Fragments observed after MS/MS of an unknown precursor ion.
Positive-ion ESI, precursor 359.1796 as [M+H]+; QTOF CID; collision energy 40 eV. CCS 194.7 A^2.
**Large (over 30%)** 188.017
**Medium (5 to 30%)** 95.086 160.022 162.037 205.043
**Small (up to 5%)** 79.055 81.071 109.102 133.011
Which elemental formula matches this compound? C20H26N2O2S. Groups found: amide, benzene ring, thiazole. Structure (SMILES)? CCC(CC)C1CC(NC(=O)c2ccc(-c3cscn3)cc2)CCO1.
